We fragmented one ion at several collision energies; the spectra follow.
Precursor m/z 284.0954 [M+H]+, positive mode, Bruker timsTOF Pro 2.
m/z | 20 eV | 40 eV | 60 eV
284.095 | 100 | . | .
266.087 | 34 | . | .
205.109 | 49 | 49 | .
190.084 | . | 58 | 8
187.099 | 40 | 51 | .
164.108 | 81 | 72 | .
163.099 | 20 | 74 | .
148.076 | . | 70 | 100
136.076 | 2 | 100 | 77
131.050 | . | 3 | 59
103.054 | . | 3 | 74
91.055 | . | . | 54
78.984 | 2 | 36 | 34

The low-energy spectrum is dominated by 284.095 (C13H18NO4S+), the high-energy spectrum by 148.076 (C9H10NO+).
Peak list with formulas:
266.087 C13H16NO3S+, 205.109 C12H15NO2+, 187.099 C12H13NO+, 164.108 C10H14NO+, 148.076 C9H10NO+, 136.076 C8H10NO+, 131.050 C9H7O+, 103.054 C8H7+
Which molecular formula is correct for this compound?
C13H17NO4S
Write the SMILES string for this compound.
CC1CCN(C(=O)CS(C)(=O)=O)c2c(O)cccc21
